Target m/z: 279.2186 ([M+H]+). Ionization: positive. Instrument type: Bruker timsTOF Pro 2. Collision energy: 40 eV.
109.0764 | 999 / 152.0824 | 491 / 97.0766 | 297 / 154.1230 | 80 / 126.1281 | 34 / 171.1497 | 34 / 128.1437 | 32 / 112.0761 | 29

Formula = C15H26N4O
Fragments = 154.1230 C9H16NO+, 152.0824 C7H10N3O+, 126.1281 C8H16N+, 109.0764 C6H9N2+, 97.0766 C5H9N2+
Groups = urea; pyrazole
Smiles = Cc1n[nH]c(C)c1CNC(=O)N1CCC(C)CC(C)C1
